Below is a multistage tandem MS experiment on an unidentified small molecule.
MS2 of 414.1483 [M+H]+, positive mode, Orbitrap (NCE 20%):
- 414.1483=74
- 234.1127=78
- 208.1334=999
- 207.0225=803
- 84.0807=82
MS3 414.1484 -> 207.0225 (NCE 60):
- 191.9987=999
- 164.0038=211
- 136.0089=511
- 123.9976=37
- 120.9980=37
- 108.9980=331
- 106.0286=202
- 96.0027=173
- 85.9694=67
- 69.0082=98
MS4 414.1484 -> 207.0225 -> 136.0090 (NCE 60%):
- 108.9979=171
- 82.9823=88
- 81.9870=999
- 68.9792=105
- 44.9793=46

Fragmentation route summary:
C21H24N3O4S+ -(C12H17NO2)-> C9H7N2O2S+ -(C3H3O2)-> C6H4N2S+
Molecular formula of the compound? C21H23N3O4S. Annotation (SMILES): COc1ccc(OC2CCN(C(=O)Nc3nc4c(OC)cccc4s3)CC2)cc1.
